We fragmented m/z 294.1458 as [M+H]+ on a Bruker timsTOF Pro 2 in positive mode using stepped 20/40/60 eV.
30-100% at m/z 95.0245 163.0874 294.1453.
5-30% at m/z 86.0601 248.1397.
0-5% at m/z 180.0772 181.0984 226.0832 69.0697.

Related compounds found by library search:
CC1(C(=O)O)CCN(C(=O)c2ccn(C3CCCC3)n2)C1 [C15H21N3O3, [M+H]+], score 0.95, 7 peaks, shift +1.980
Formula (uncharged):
C14H19N3O4
What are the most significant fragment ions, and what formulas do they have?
248.1397 C13H18N3O2+; 163.0874 C9H11N2O+; 95.0245 C4H3N2O+; 86.0601 C4H8NO+
Substructures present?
carboxylic acid; amide; morpholine; pyrazole
Inferred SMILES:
N1(C(=O)c2ccn(C3CCCC3)n2)CCOC(C(=O)O)C1
